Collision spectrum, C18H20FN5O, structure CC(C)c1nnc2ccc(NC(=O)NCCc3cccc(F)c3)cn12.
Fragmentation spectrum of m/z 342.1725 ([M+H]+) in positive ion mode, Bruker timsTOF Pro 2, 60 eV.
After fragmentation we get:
{79.029[26]; 81.045[32]; 103.055[9]; 106.040[94]; 107.024[86]; 108.056[22]; 134.035[100]; 203.093[15]}
